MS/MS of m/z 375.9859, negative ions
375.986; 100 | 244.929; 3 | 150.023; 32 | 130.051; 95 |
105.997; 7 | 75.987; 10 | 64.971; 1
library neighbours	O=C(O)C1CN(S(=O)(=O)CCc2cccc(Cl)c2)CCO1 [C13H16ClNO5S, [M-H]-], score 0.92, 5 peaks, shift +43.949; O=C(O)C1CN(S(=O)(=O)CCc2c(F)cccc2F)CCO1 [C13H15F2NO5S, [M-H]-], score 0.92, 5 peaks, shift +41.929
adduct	[M-H]-
formula	C13H16BrNO5S
fragments	150.023 C4H8NO3S-, 130.051 C5H8NO3-, 105.997 C2H4NO2S-, 75.987 CH2NOS-
smiles	O=C(O)C1CN(S(=O)(=O)CCc2ccccc2Br)CCO1
instrument	Bruker timsTOF Pro 2
collision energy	20/40/60 eV combined
ccs	170.4
